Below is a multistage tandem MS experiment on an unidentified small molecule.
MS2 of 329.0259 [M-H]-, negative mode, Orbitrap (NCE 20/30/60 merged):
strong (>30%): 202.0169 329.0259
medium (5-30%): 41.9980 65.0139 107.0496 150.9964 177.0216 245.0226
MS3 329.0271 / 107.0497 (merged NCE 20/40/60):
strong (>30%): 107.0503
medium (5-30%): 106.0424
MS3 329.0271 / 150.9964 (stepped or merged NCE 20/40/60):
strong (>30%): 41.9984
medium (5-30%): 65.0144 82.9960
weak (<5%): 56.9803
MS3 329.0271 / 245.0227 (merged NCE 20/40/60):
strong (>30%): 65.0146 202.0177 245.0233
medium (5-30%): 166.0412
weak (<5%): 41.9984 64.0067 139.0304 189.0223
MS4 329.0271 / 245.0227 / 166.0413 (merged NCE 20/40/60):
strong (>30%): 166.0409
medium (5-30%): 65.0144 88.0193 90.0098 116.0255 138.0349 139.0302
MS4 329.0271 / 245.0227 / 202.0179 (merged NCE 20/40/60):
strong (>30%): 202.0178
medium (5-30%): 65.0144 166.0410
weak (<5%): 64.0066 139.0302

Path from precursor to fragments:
C15H10ClN4OS-, minus C9H7ClN2 gives C6H3N2OS-
C15H10ClN4OS-, minus C4H4S gives C11H6ClN4O-, minus CH2ClNO gives C10H4N3-
C15H10ClN4OS-, minus C4H4S gives C11H6ClN4O-, minus CHNO gives C10H5ClN3-
1. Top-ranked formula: C15H11ClN4OS
2. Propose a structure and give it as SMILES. O=C(NN=Cc1cn[nH]c1-c1ccc(Cl)cc1)c1cccs1
